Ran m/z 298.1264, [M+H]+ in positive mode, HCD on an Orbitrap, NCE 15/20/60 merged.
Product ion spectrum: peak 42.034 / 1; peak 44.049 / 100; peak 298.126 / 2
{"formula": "C18H19NOS", "precursor_ion": "C18H20NOS+", "fragments": "44.049 C2H6N+", "smiles": "CNCCC(Oc1cccc2ccccc12)c1cccs1", "name": "duloxetine"}
